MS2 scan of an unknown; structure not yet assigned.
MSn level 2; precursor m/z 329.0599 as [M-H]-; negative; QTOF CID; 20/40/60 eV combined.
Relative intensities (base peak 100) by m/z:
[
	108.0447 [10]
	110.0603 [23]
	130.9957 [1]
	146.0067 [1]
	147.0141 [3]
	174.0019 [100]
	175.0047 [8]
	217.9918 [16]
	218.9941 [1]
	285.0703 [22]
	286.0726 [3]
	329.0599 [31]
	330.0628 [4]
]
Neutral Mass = 330.0674
Precursor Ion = C16H13N2O4S-
Fragments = 285.0703 C15H13N2O2S-, 217.9918 C10H4NO3S-, 174.0019 C9H4NOS-, 110.0603 C6H8NO-, 108.0447 C6H6NO-
Neutral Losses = CO2 (carbon dioxide) to 285.0703
Formula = C16H14N2O4S
Rdbe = 11
Groups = carboxylic acid; amide; nitrile; benzene ring; thiophene
Smiles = N#CC1(C(=O)Nc2ccc3sc(C(=O)O)cc3c2)CCOCC1
